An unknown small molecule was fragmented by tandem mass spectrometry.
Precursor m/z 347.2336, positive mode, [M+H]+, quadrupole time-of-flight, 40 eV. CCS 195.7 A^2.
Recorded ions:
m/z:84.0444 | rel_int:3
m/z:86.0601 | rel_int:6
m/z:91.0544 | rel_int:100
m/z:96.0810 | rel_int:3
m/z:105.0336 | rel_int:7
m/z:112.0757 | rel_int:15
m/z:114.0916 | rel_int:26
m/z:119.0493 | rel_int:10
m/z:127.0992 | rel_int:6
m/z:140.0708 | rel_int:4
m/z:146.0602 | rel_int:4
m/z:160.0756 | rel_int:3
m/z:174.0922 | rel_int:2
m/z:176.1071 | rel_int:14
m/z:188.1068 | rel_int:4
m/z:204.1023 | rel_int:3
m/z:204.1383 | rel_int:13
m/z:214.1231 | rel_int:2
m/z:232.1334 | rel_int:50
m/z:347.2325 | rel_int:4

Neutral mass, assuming [M+H]+: 347.2336 - 1.0073 = 346.2263 Da.
Q: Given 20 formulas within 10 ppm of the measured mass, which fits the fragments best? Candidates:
C13H30N8OS 0.0 ppm, 77%
C20H30N2O3 +2.0 ppm, 100%
C14H31N6O2P +4.9 ppm, 59%
C13H27FN8O2 +6.4 ppm, 79%
C16H26N8O +9.7 ppm, 79%
Given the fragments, C20H30N2O3 is the most plausible formula (+2.0 ppm; RDBE 7).
Taking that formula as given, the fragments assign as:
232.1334 C14H18NO2+, loss of C6H13NO
204.1383 C13H18NO+, loss of C7H13NO2
176.1071 C11H14NO+, loss of C9H17NO2
127.0992 C7H13NO+, loss of C13H18NO2
119.0493 C8H7O+, loss of C12H24N2O2
114.0916 C6H12NO+, loss of C14H19NO2
112.0757 C6H10NO+, loss of C14H21NO2
105.0336 C7H5O+, loss of C13H26N2O2; benzoyl
91.0544 C7H7+, loss of C13H24N2O3; benzyl/tropylium
The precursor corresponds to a C20H30N2O3 species with structure CC1CN(C(=O)c2ccc(CN3CCC(CO)CC3)cc2)CCCO1.
Can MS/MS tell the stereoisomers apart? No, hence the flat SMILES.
